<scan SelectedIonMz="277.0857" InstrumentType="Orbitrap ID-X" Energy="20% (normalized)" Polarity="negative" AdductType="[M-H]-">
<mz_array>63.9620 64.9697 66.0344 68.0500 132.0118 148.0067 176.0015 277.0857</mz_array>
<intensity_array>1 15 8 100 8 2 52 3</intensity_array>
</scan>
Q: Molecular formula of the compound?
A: C10H18N2O5S
Q: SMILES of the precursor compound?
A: C=CCC(NS(=O)(=O)N1CCOC(C)C1)C(=O)O
